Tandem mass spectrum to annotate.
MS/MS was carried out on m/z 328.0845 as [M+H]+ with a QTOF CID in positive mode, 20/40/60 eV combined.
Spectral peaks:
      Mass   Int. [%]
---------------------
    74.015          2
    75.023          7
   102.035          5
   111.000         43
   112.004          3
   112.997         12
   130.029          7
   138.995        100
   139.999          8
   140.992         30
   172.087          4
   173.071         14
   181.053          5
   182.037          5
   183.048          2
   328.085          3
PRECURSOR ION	C17H15ClN3O2+
FRAGMENTS	173.071 C10H9N2O+; 138.995 C7H4ClO+; 130.029 C8H4NO+; 111.000 C6H4Cl+; 75.023 C6H3+
FORMULA	C17H14ClN3O2
RDBE	12
SMILES	c1cccc(Cl)c1C(=O)NCCNC(=O)c1cccc(C#N)c1
NAME	N-{2-[(2-chlorophenyl)formamido]ethyl}-3-cyanobenzamide
